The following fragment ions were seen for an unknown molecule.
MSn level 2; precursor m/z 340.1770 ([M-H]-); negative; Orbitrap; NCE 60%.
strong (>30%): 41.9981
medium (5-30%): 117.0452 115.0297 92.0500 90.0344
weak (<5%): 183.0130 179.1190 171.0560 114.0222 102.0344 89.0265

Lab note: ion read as [M-H]-, so M = 340.1770 + 1.0073 = 341.1843 Da.
16 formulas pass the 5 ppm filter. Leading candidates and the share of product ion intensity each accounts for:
C18H31NOS2 -1.3 ppm, 83%
C17H27NO6 +1.3 ppm, 83%
C18H23N5O2 -2.6 ppm, 98%
m/z 115.0297 unexplained by C17H27NO6; explained by C18H23N5O2 as C7H3N2-.
Highest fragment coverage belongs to C18H23N5O2, which deviates by -2.6 ppm and has RDBE 10.
Fragment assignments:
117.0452 C7H5N2-, loss of C11H17N3O2
115.0297 C7H3N2-, loss of C11H19N3O2
92.0500 C6H6N-, loss of C12H16N4O2
90.0344 C6H4N-, loss of C12H18N4O2
89.0265 C6H3N-, loss of C12H19N4O2
41.9981 CNO-, loss of C17H22N4O; cyanate
The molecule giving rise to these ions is n1(C)nnc2cc(C(=O)NC3CC(=O)N(C4CCCCC4)C3)ccc21 (C18H23N5O2).
